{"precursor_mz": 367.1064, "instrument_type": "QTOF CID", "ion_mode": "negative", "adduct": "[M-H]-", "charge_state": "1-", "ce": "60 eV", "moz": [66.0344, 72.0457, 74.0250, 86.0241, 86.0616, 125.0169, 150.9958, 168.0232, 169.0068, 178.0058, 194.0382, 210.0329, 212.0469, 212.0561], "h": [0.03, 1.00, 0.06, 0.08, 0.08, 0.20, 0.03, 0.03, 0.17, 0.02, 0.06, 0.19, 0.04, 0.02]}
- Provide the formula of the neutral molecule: C17H21ClN2O5
- Connectivity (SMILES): CC(=O)N(CC(=O)O)CC1CN(C(=O)c2cccc(Cl)c2C)CCO1
